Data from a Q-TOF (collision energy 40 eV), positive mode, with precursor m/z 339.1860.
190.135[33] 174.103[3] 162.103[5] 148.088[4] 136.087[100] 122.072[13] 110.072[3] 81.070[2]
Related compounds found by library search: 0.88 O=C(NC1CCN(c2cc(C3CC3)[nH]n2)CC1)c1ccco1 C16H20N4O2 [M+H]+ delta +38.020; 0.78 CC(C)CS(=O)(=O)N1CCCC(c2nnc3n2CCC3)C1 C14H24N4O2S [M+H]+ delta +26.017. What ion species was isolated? [M+H]+. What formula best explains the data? C16H26N4O2S. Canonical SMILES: Cc1ccnc(N2CCCC(N(C3CCC3)S(C)(=O)=O)CC2)n1. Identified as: N-cyclobutyl-N-[1-(4-methylpyrimidin-2-yl)azepan-4-yl]methanesulfonamide.
